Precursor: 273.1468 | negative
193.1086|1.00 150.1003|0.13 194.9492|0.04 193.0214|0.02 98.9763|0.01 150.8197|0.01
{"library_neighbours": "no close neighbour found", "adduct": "[M-H]-", "neutral_mass": "274.1542", "candidate_formulas": "C13H18N6O (-0.5 ppm), C18H20F2 (+2.8 ppm), C8H18F4N6 (+4.3 ppm), C10H19FN6O2 (-4.7 ppm), C12H23ClN4O (-7.2 ppm); 14 CHNOPSFCl formulas within 10 ppm", "formula": "C13H18N6O", "rdbe": "8", "smiles": "NC(=O)c1cc(C2CCCN(Cc3ncc[nH]3)C2)n[nH]1", "instrument": "Bruker timsTOF Pro 2", "collision_energy": "40 eV", "ccs": "173.5"}
